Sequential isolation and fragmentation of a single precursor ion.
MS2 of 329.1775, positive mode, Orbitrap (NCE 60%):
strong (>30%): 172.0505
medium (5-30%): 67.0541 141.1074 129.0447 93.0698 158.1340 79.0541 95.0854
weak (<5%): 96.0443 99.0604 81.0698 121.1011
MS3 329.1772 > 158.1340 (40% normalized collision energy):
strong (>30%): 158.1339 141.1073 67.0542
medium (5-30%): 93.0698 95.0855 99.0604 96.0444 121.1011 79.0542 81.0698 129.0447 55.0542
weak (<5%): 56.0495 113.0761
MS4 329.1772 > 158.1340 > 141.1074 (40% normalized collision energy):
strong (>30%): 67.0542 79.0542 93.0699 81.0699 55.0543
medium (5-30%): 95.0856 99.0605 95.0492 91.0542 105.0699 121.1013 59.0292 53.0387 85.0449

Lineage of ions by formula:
C18H22FN4O+ -(C9H5N3O)-> C9H17FN+ -(H3N)-> C9H14F+
By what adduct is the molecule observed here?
[M+H]+
What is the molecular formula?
C18H21FN4O
Resolved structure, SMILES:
c1c(NC(=O)N2C3CCC2CC(CCF)C3)nnc2ccccc12
